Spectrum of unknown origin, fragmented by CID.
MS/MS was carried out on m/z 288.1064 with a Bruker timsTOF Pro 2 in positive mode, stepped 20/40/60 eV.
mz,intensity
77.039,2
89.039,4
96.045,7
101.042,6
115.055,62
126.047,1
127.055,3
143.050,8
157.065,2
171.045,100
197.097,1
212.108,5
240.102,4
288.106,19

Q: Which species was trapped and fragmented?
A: [M+H-H2O]+
Q: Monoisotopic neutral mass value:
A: 305.1086
Q: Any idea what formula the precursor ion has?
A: C16H18NO2S+
Q: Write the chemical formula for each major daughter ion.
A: 171.045 C11H7O2+; 143.050 C10H7O+; 115.055 C9H7+
Q: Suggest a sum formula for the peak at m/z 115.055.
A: C9H7+
Q: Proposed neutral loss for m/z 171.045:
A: C5H11NS
Q: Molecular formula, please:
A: C16H19NO3S
Q: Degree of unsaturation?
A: 8
Q: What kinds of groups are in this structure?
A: amide; alcohol; thioether; benzene ring; furan
Q: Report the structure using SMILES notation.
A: CSC(CO)C(C)NC(=O)c1occc1-c1ccccc1
